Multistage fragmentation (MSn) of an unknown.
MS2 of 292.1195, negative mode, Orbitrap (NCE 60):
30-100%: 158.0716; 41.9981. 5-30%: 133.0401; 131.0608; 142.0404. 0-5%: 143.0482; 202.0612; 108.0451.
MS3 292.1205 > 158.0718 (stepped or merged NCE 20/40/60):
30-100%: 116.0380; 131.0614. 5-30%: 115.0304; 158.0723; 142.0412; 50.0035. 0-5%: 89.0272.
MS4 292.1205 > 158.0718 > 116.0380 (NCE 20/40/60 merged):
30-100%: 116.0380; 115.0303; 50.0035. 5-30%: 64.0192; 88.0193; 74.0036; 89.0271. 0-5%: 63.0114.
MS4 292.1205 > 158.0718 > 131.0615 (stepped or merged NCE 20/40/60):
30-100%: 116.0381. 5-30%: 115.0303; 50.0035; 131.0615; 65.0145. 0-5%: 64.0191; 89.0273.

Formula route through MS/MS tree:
C16H14N5O- -(C7H6N2O)-> C9H8N3- -(C2H4N)-> C7H4N2-
C16H14N5O- -(C7H6N2O)-> C9H8N3- -(CHN)-> C8H7N2-
- So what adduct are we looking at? [M-H]-
- What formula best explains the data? C16H15N5O
- Give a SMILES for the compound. n1cc(C(=O)Nc2ccnc(C)c2)cc(-c2cnn(C)c2)c1
